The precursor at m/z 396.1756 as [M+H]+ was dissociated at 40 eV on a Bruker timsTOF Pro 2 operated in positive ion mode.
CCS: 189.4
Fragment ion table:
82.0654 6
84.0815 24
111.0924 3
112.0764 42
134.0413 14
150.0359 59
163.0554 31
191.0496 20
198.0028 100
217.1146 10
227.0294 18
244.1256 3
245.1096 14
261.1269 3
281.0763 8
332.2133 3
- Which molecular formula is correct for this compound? C19H26FN3O3S
- Exam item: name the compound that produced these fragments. 1-[(4-fluoro-1H-indol-3-yl)sulfonyl]-N-(3-methylbutan-2-yl)piperidine-4-carboxamide
- Propose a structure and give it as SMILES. c1(F)cccc2[nH]cc(S(=O)(=O)N3CCC(C(=O)NC(C)C(C)C)CC3)c12
